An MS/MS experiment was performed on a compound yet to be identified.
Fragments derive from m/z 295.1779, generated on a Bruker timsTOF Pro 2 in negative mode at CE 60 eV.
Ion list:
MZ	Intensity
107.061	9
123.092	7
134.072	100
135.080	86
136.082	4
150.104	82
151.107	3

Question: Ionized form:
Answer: [M-H]-
Question: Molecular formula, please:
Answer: C14H24N4O3
Question: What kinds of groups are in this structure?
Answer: alcohol, methoxy, urea, pyrimidine
Question: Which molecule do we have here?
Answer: 1-(2-tert-butylpyrimidin-5-yl)-3-(1-hydroxy-4-methoxybutan-2-yl)urea
Question: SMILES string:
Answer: COCCC(CO)NC(=O)Nc1cnc(C(C)(C)C)nc1
